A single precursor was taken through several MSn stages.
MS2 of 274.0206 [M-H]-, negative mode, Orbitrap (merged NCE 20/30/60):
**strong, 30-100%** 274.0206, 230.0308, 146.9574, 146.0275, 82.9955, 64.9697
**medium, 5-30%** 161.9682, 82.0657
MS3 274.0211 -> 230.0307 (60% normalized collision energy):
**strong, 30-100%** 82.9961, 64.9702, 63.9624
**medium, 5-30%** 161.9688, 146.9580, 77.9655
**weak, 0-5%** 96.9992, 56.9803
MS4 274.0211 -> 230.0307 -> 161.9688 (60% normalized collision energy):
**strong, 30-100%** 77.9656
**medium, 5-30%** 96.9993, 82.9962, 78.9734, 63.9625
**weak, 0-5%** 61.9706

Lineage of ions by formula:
C10H12NO4S2- -(CO2)-> C9H12NO2S2- -(C5H8)-> C4H4NO2S2-
1. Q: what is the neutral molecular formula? C10H13NO4S2
2. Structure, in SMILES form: O=C(O)C1CCN(S(=O)(=O)c2ccsc2)CC1
